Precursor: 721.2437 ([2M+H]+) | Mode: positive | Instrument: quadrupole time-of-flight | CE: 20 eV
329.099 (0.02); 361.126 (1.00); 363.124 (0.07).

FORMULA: C15H24N2O4S2
